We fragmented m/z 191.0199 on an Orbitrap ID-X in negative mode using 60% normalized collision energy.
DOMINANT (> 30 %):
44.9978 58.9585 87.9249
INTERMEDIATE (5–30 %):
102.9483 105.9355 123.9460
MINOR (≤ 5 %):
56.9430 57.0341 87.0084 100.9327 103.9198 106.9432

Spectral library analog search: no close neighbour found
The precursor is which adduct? [M-H]-
Composition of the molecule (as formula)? C6H8O7
